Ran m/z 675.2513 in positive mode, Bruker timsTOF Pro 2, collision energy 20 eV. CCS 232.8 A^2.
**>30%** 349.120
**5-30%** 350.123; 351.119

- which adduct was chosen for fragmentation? [2M+Na]+
- Neutral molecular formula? C15H22N2O4S
- Number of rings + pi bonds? 6
